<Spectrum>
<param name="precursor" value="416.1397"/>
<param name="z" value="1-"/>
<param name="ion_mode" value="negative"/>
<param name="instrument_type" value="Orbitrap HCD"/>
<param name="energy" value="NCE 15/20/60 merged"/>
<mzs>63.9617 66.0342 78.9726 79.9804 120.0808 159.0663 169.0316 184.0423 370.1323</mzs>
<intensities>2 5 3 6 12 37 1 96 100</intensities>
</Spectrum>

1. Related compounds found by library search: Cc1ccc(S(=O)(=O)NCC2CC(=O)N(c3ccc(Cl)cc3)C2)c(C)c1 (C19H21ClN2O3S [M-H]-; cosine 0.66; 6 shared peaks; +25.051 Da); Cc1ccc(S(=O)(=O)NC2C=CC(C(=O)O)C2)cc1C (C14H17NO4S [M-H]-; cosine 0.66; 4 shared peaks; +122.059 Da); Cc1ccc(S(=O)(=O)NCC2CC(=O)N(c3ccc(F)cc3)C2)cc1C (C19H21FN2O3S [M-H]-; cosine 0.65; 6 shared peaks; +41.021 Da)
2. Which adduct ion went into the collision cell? [M+HCOO]-
3. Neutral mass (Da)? 371.1416
4. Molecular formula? C18H21N5O2S
5. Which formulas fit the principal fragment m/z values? 184.0423 C6H8N4OS-
6. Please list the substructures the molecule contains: sulfonamide; benzene ring
7. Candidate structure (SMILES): Cc1ccc(C)c(S(=O)(=O)NCCNc2ccc(-n3cccc3)nn2)c1
